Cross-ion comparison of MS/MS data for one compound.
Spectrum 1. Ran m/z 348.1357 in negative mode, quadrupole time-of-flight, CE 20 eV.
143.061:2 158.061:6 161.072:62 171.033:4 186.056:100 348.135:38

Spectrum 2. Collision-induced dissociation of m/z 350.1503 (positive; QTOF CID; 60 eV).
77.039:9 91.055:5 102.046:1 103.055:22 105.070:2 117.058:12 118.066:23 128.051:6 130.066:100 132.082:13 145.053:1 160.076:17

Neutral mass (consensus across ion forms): 349.1430 from 348.1357 as [M-H]-, 349.1430 from 350.1503 as [M+H]+
formula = C20H19N3O3
fragments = from the [M-H]- precursor, 186.056 C11H8NO2-, 171.033 C10H5NO2-, 161.072 C9H9N2O-, 158.061 C10H8NO-
smiles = COc1cccc2[nH]cc(CC(=O)N3c4ccccc4CC3C(N)=O)c12
